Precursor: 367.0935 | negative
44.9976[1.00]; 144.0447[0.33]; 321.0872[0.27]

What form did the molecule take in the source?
[M+HCOO]-
Formulas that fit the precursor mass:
C18H14N2O4 (-0.2 ppm), C13H17F3N2O2S (-3.1 ppm), C19H15FN2S (+4.0 ppm); 33 CHNOPSFCl formulas within 5 ppm
Provide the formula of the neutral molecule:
C18H14N2O4
Ion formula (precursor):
C19H15N2O6-
Which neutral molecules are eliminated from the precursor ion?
CH2O2 (formic acid from the adduct) to 321.0872
SMILES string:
O=C(NCc1cc(-c2ccccc2)on1)c1ccc2c(c1)OCO2
Instrument:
Orbitrap ID-X
CE:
NCE 15
